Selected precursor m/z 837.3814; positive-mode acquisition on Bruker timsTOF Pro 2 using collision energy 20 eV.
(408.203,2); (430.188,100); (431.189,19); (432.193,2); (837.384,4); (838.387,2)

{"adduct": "[2M+Na]+", "neutral_mass": "407.1957", "formula": "C22H25N5O3", "rdbe": "13"}
